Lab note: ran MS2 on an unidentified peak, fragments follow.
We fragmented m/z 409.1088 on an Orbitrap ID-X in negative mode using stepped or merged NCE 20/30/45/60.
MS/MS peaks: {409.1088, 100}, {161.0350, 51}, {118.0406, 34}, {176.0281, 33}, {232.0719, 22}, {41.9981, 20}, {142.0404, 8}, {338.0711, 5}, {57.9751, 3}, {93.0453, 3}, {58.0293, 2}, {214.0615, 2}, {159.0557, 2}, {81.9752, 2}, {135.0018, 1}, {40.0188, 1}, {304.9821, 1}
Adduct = [M-H]-
Neutral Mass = 410.1161
Precursor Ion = C19H17N6O3S-
Fragments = 232.0719 C11H10N3O3-; 176.0281 C8H6N3S-; 161.0350 C8H5N2O2-
Diagnostic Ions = 41.9981 = cyanate
Formula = C19H18N6O3S
Rdbe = 14
Groups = amide; benzene ring; pyridine; thiazole
Smiles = NC(=O)CCNC(=O)c1ccc(NC(=O)c2csc(Nc3ccccn3)n2)cc1
